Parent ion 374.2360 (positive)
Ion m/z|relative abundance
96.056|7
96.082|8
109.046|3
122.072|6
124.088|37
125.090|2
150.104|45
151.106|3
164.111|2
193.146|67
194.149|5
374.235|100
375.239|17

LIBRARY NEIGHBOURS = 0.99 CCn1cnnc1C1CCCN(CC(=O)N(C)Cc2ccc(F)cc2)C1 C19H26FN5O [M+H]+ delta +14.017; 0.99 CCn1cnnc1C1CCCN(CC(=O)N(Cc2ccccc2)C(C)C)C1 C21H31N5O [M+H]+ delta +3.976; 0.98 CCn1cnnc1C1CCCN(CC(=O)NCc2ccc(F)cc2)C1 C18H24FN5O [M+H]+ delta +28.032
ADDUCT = [M+H]+
FORMULA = C20H28FN5O
FRAGMENTS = 96.082 C6H10N+
SMILES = CCN(Cc1cccc(F)c1)C(=O)CN1CCCC(c2nncn2CC)C1
INSTRUMENT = Bruker timsTOF Pro 2
COLLISION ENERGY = stepped 20/40/60 eV
CCS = 193.0
